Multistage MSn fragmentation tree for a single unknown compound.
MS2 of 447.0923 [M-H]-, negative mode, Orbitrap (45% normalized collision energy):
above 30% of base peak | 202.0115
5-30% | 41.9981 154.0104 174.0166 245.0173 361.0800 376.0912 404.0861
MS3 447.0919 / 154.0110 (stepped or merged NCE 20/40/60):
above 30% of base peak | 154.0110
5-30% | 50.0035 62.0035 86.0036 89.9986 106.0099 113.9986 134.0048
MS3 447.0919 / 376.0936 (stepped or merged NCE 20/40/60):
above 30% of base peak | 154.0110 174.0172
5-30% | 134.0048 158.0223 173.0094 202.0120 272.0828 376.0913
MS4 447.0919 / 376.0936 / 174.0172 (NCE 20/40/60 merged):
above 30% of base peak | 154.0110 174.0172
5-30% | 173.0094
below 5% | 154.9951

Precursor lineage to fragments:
C20H14F3N4O5-, minus C13H12FN3O4 gives C7H2F2NO-
{"formula": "C20H15F3N4O5", "smiles": "CC1(c2ccc(CNC(=O)c3cc4c(C(F)(F)F)cc(=O)[nH]c4o3)cc2)NC(=O)NC1=O"}
